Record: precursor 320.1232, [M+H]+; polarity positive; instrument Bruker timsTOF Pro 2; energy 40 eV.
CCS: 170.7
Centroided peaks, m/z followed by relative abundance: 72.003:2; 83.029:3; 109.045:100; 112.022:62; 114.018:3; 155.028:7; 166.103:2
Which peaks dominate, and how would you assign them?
155.028 C6H7N2OS+, 112.022 C5H6NS+, 109.045 C7H6F+
Proposed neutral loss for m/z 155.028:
C10H12FN
Which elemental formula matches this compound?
C16H18FN3OS
What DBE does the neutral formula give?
9
Moieties:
urea; benzene ring; thiazole; aryl fluoride
Name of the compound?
1-cyclopropyl-1-[(2-fluorophenyl)methyl]-3-[(4-methyl-1,3-thiazol-2-yl)methyl]urea
Give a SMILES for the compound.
Cc1csc(CNC(=O)N(Cc2ccccc2F)C2CC2)n1
